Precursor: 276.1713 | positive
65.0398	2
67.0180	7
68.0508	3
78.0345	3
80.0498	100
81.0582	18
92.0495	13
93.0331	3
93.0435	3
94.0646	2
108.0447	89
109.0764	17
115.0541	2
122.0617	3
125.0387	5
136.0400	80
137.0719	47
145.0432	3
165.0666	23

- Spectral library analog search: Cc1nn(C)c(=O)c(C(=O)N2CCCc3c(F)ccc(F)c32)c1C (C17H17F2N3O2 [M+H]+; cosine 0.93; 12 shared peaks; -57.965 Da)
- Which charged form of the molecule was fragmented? [M+H]+
- Neutral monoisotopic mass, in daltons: 275.1634
- Formula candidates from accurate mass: C12H22FN3O3 (-1.8 ppm), C15H21N3O2 (+2.3 ppm), C13H26NO3P (-3.7 ppm), C14H26ClNO2 (-4.3 ppm), C12H25N3O2S (-9.9 ppm); 9 CHNOPSFCl formulas within 10 ppm
- Predicted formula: C15H21N3O2
- The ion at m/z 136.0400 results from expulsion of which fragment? C8H16N2
- Annotated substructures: amide, piperidine
- SMILES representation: C=CC1CCN(C(=O)c2c(C)c(C)nn(C)c2=O)CC1
- Which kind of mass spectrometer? Bruker timsTOF Pro 2
- CE: 60 eV
- Collision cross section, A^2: 162.8
